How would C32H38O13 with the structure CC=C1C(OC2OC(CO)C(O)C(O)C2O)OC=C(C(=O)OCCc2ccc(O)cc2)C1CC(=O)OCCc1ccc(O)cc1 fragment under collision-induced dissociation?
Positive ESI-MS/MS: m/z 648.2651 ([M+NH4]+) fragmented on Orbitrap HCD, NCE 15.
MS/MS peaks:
TALL, over 30%: 121.0647 [C8H9O+]
MEDIUM, 5 to 30%: 451.1762 [C26H27O7+] 331.1183 [C18H19O6+]
SHORT, up to 5%: 469.1865 [C26H29O8+] 271.0974 [C16H15O4+] 313.1077 [C18H17O5+]
